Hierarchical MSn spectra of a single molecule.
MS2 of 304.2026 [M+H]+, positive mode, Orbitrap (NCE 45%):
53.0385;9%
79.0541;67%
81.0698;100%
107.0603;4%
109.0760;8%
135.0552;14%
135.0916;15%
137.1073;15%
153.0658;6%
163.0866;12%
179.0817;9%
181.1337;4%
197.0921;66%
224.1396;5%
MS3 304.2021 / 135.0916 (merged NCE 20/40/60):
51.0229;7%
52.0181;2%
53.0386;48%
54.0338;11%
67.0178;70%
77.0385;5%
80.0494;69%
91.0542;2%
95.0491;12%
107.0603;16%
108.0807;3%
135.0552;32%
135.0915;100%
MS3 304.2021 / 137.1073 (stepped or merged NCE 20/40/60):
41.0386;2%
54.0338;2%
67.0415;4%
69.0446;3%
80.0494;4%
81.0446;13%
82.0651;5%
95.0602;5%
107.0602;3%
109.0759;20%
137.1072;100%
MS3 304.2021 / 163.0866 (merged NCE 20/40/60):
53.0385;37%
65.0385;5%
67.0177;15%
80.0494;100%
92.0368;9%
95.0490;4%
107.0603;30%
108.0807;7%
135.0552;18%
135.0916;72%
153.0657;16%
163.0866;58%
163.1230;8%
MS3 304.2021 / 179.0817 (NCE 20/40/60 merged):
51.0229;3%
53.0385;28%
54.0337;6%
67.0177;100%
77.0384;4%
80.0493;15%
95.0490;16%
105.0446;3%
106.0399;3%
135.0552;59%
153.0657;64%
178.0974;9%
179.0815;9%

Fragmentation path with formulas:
C17H26N3O2+, minus C9H15NO2 gives C8H11N2+
C17H26N3O2+, minus C9H13NO2 gives C8H13N2+
C17H26N3O2+, minus C8H15NO gives C9H11N2O+
C17H26N3O2+, minus C8H15N gives C9H11N2O2+
Molecular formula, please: C17H25N3O2
Assigned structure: O=C(NCC=CC1CC1)c1c2c(nn1CC)C(C)OC(C)C2
